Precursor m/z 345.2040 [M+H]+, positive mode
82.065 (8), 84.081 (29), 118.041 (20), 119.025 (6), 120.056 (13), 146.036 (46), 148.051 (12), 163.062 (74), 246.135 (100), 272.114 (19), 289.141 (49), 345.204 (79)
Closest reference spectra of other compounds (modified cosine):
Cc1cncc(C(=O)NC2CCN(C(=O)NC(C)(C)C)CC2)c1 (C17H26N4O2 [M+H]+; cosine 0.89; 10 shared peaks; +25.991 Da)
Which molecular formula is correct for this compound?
C17H24N6O2
Top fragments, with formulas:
289.141 C13H17N6O2+; 246.135 C12H16N5O+; 163.062 C7H7N4O+
Write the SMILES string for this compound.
CC(C)(C)NC(=O)N1CCC(NC(=O)c2ccc3nncn3c2)CC1
Known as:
N-tert-butyl-4-{[1,2,4]triazolo[4,3-a]pyridine-6-amido}piperidine-1-carboxamide
MS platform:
Bruker timsTOF Pro 2
Energy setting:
stepped 20/40/60 eV
Collision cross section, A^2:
185.3
